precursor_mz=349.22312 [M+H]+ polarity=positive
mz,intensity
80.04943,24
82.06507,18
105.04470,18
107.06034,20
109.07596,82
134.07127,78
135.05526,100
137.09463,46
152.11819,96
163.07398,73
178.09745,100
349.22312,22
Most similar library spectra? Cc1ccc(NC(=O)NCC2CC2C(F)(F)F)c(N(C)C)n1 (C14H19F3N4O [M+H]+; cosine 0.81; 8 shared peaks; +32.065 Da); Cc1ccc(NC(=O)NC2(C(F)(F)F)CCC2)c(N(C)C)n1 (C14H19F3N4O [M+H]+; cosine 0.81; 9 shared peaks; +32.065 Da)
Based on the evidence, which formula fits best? C18H28N4O3
Inferred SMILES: Cc1ccc(NC(=O)NC(C)C2CC(C(=O)O)C2(C)C)c(N(C)C)n1
MS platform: Orbitrap ID-X, MSn scans merged into one pseudo-MS2
Energy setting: stepped or merged NCE 20/30/40/60
